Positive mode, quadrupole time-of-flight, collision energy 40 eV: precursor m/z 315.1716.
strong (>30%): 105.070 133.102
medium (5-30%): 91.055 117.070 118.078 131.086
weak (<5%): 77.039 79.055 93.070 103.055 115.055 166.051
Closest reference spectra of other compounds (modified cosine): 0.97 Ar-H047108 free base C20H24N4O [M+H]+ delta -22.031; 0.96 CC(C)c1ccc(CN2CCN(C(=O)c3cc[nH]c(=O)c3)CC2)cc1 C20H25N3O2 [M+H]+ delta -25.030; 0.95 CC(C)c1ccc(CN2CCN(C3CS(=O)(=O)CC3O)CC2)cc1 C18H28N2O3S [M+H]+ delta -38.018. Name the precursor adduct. [M+H]+. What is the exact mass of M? 314.1630. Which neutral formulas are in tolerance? C15H29ClF2S (-1.1 ppm), C8H23FN8O2S (-1.7 ppm), C9H24FN6O3P (+3.7 ppm), C18H22N2O3 (+4.1 ppm), C15H23F5O (-8.2 ppm); 36 CHNOPSFCl formulas within 10 ppm. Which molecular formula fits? C18H22N2O3. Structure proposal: CC(C)c1ccc(CNC(=O)c2ncoc2C2CCCO2)cc1.
